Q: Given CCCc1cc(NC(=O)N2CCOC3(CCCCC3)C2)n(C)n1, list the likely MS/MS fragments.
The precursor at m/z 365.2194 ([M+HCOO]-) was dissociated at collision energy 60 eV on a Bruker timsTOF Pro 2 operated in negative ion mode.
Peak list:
**+++ [>30%]** 138.104 [C7H12N3-], 123.079, 97.066 [C6H9O-], 136.087 [C7H10N3-]
**++ [5-30%]** 135.046 [C8H7O2-], 95.052 [C6H7O-], 123.090, 164.085
CCS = 196.3
